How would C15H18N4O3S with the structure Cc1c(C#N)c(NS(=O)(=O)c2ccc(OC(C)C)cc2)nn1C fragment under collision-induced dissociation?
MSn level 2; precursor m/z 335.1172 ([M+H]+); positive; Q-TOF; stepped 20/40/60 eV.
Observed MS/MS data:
strong (>30%): 293.071
medium (5-30%): 93.034 94.041 109.029 135.067 136.075 137.083 156.996 186.066 199.029 227.094 335.118
weak (<5%): 93.045 121.040 172.051 198.068
